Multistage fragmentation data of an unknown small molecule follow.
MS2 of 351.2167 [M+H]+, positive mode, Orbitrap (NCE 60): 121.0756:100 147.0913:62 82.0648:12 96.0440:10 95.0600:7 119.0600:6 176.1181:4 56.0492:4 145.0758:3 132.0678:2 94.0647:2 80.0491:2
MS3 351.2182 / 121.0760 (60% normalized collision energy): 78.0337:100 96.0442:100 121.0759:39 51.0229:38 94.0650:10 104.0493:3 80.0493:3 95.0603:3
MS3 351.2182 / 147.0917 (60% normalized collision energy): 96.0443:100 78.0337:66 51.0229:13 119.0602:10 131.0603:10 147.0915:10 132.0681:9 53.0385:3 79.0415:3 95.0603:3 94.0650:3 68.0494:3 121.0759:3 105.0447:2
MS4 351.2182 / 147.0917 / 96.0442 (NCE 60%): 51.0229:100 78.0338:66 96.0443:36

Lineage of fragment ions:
C21H27N4O+, minus C14H18N2O gives C7H9N2+
C21H27N4O+, minus C12H16N2O gives C9H11N2+
Formula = C21H26N4O
Smiles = C(c1ccccc1)C1CN(C(=O)CN2CCN(c3ccccn3)CC2)C1
